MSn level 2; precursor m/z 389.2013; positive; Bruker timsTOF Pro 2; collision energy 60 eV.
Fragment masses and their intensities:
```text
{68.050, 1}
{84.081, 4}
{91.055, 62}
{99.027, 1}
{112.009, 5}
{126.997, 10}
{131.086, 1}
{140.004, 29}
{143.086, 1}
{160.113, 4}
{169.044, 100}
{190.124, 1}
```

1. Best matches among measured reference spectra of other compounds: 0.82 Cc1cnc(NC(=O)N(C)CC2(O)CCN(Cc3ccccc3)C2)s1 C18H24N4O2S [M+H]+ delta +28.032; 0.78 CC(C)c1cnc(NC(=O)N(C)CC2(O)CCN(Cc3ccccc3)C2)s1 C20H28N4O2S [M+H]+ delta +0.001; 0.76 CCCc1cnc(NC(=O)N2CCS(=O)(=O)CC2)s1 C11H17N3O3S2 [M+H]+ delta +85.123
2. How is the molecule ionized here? [M+H]+
3. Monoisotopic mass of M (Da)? 388.1933
4. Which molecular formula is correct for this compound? C20H28N4O2S
5. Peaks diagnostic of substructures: 91.055 = benzyl/tropylium
6. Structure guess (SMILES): CCCc1cnc(NC(=O)N(C)CC2(O)CCN(Cc3ccccc3)C2)s1
